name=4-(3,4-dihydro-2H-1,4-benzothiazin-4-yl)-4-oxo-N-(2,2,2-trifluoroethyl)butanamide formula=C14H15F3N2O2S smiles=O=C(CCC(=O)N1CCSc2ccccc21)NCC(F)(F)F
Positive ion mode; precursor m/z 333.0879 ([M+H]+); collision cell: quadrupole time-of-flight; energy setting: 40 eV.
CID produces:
124.022; 31
126.017; 22 (C3H3F3NO+)
134.042; 20 (C5H6F2NO+)
152.054; 39
154.048; 25 (C5H7F3NO+)
162.037; 100 (C9H8NS+)
182.043; 40
234.059; 31 (C12H12NO2S+)
